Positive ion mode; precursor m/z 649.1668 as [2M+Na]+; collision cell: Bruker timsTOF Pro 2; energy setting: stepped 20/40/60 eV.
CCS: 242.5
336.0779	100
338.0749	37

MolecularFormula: C15H17ClFNO3. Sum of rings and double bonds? 7.
